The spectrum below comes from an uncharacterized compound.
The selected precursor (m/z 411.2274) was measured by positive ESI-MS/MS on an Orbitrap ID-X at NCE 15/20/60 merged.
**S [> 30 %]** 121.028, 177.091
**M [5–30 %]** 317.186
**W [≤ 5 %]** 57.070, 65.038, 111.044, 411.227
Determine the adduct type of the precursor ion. [M+H]+
Monoisotopic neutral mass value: 410.2206
Precursor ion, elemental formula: C24H31N2O4+
MS2 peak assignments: 317.186 C18H25N2O3+; 177.091 C11H13O2+; 121.028 C7H5O2+
m/z 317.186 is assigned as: C18H25N2O3+
Precursor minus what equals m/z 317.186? C6H6O
State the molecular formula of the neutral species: C24H30N2O4
Calc. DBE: 11
Which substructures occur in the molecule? amide, carbamate, benzene ring, piperidine
Structural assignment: CCCCOc1ccc(C(=O)NCC2CCN(C(=O)Oc3ccccc3)CC2)cc1
